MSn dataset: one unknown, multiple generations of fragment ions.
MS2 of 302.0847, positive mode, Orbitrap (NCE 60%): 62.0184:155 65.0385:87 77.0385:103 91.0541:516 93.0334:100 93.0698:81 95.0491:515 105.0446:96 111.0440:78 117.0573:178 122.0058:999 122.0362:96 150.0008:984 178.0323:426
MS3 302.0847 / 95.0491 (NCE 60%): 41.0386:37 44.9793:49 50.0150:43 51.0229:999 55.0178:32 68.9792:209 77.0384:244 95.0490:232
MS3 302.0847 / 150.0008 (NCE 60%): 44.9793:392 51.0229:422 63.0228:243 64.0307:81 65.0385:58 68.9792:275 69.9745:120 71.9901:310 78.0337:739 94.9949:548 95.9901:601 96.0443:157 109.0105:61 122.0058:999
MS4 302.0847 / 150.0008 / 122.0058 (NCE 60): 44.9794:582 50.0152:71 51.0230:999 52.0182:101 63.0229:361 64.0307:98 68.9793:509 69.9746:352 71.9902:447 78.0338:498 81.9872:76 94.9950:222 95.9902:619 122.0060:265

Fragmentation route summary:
C16H16NO3S+, minus C10H9NO2S gives C6H7O+
C16H16NO3S+, minus C9H12O2 gives C7H4NOS+, minus CO gives C6H4NS+
Q: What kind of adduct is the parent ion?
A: [M+H]+
Q: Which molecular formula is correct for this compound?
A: C16H15NO3S
Q: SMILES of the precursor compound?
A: COc1ccccc1OCCSc1nc2ccccc2o1
Q: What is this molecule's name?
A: 2-(2-benzoxazol-2-ylthioethoxy)-1-methoxybenzene
